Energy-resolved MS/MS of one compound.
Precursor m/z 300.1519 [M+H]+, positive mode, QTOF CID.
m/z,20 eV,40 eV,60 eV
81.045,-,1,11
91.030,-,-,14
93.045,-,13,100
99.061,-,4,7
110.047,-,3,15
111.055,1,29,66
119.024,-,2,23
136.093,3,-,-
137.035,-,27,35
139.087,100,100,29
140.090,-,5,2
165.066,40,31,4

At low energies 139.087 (C7H11N2O+) dominates the spectrum; 93.045 (C5H5N2+) does so at high energies.
formula	C14H19F2N3O2
smiles	C1(NC(=O)Nc2cccn(CC)c2=O)CCCC(F)(F)C1
